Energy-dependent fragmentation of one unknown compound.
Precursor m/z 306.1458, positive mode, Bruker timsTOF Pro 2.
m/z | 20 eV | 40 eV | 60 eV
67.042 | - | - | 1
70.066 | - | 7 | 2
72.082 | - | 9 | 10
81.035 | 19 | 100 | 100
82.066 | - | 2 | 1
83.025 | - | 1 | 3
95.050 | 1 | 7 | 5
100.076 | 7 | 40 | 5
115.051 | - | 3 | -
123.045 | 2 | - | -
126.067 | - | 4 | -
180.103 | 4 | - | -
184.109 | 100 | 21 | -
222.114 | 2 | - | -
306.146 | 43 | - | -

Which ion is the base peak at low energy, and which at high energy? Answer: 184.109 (C8H14N3O2+) and 81.035 (C5H5O+), respectively.
Which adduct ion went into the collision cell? [M+H]+. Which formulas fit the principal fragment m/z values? 184.109 C8H14N3O2+, 100.076 C5H10NO+, 81.035 C5H5O+. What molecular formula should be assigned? C15H19N3O4. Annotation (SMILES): Cc1noc(C2CN(C(=O)CCc3ccco3)CC(C)O2)n1.
